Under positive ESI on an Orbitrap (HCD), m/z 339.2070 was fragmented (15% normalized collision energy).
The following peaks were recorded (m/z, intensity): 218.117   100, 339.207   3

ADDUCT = [M+H]+
NEUTRAL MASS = 338.1994
CANDIDATE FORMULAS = C21H26N2O2 (+0.9 ppm), C15H32Cl2N4 (-2.0 ppm), C13H30N4O4S (+2.8 ppm); 15 CHNOPSFCl formulas within 5 ppm
FORMULA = C21H26N2O2
FRAGMENTS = 218.117 C13H16NO2+
GROUPS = amide; benzene ring
NAME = N,N'-bis(3,4-dimethylphenyl)pentanediamide
SMILES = Cc1ccc(NC(=O)CCCC(=O)Nc2ccc(C)c(C)c2)cc1C
